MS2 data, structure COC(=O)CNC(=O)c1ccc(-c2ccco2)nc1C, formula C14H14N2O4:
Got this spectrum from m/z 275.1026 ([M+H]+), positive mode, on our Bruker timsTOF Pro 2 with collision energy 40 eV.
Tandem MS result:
MEDIUM (5-30%):
103.055 130.066 131.050 215.083
LARGE (above 30% of base peak):
158.061 186.056
Collision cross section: 162.6
